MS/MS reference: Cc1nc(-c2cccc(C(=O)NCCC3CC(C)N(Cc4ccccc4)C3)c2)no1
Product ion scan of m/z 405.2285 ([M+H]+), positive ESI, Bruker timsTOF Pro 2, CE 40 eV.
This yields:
m/z  intensity
405.230  113
313.167  143
298.156  22
268.145  22
254.130  20
202.160  29
187.051  620
110.097  92
91.055  1000
